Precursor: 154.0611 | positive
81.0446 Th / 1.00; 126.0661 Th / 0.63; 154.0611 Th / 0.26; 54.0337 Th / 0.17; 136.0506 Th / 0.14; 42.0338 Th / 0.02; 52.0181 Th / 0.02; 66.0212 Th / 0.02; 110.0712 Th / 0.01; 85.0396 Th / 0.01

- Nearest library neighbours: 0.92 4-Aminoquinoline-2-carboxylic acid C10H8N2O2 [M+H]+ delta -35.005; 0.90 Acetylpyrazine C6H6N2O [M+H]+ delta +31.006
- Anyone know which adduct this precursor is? [M+H]+
- Formula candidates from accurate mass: C6H7N3O2 (0.0 ppm)
- Candidate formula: C6H7N3O2
- Fragment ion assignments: 136.0506 C6H6N3O+; 126.0661 C5H8N3O+; 81.0446 C4H5N2+
- Canonical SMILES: CNc1cnc(C(=O)O)cn1
- State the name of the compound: 5-(methylamino)pyrazine-2-carboxylic acid
- MS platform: Orbitrap ID-X
- Energy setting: 30% (normalized)
